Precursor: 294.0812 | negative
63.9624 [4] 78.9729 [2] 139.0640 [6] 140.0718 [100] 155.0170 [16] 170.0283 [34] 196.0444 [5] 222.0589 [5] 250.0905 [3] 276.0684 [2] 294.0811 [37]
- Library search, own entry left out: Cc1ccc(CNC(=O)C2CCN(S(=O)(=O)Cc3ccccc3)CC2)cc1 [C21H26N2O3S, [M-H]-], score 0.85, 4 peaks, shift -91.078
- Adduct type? [M-H]-
- Formulas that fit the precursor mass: C8H16F3NO7 (+2.0 ppm), C14H17NO4S (+2.2 ppm), C15H13N5S (-2.3 ppm), C9H18ClN5O2S (+5.1 ppm); 36 CHNOPSFCl formulas within 10 ppm
- What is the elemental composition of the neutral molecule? C14H17NO4S
- Annotated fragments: 170.0283 C7H8NO2S-; 155.0170 C7H7O2S-; 140.0718 C7H10NO2-
- Connectivity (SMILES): O=C(O)C1CC1C1CC1NS(=O)(=O)Cc1ccccc1
- Which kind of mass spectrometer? Bruker timsTOF Pro 2
- Which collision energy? 20 eV
- Collision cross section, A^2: 162.7
